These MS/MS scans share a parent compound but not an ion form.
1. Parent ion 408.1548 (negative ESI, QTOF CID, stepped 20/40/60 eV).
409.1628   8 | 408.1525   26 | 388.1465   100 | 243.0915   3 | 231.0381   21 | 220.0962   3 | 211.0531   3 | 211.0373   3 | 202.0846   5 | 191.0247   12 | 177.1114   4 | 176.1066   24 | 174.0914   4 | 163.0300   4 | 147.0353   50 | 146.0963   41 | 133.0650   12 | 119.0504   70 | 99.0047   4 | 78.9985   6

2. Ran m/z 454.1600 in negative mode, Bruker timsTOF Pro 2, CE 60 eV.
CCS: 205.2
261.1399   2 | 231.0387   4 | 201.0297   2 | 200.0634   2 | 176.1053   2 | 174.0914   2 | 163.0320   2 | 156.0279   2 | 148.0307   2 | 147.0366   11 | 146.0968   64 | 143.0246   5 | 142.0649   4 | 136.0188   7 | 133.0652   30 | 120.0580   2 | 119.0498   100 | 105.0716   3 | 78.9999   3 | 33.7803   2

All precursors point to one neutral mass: 409.1621 from 408.1548 as [M-H]-, 409.1618 from 454.1600 as [M+HCOO]-.
{"formula": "C20H22F3N3O3", "fragments": "from the [M+HCOO]- precursor, 231.0387 C9H6F3N2O2-, 146.0968 C10H12N-, 143.0246 C8H3N2O-, 133.0652 C9H9O-, 119.0498 C8H7O-", "smiles": "CC1(c2ccccc2)CN(C(=O)NCc2cccnc2OCC(F)(F)F)CCO1", "name": "2-methyl-2-phenyl-N-{[2-(2,2,2-trifluoroethoxy)pyridin-3-yl]methyl}morpholine-4-carboxamide"}
